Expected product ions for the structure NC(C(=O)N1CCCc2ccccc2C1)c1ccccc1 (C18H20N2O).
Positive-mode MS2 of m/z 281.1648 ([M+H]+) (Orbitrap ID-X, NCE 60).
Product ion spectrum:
Major (> 30 %): 146.0961 [C10H12N+], 105.0696 [C8H9+], 106.0648 [C7H8N+], 91.0539 [C7H7+], 79.0539 [C6H7+], 117.0696 [C9H9+]
Moderate (5–30 %): 129.0695 [C10H9+], 131.0853 [C10H11+]
